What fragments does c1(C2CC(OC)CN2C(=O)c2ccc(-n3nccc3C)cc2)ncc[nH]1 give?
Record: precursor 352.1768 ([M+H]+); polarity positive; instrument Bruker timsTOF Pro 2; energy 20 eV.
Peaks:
mz = { 119.0607,185.0714,258.1240,320.1506,352.1774 };
intensity = { 71,76,9,3,100 };
CCS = 191.9
